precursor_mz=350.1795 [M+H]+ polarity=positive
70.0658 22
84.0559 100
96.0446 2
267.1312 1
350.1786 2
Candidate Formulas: C14H22F3N5O2 (-1.0 ppm), C17H21F2N5O (+2.3 ppm), C13H26F3NO6 (+2.9 ppm), C19H27NO3S (+3.0 ppm); 36 CHNOPSFCl formulas within 10 ppm
Formula: C17H21F2N5O
Fragments: 84.0559 C3H6N3+, 70.0658 C4H8N+
Rdbe: 9
Groups: urea; benzene ring; pyrrolidine; aryl fluoride
Smiles: CC(CNC(=O)N1CCCC1c1nncn1C)c1ccc(F)c(F)c1
Instrument: Bruker timsTOF Pro 2
Collision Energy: 40 eV
Ccs: 170.4
